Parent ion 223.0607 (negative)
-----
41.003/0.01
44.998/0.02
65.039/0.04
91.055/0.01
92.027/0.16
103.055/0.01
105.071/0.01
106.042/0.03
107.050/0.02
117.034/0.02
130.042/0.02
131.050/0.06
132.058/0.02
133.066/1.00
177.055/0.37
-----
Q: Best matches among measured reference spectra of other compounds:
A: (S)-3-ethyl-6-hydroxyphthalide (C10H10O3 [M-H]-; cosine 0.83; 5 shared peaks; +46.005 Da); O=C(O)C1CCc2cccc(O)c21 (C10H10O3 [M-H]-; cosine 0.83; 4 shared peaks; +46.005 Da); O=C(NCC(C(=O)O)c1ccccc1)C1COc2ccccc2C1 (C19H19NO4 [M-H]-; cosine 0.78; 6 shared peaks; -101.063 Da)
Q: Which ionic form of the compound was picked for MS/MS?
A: [M+HCOO]-
Q: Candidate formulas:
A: C8H12F2S (-1.6 ppm), C5H11ClN4O (+2.0 ppm), C10H10O3 (-2.8 ppm)
Q: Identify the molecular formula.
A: C10H10O3
Q: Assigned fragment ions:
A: 177.055 C10H9O3-, 133.066 C9H9O-, 131.050 C9H7O-, 106.042 C7H6O-, 92.027 C6H4O-, 65.039 C5H5-
Q: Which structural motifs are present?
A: carboxylic acid, phenol, benzene ring
Q: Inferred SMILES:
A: O=C(O)C1CC1c1cccc(O)c1
Q: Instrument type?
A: Orbitrap ID-X, MSn scans merged into one pseudo-MS2
Q: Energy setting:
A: stepped or merged NCE 15/20/40/60
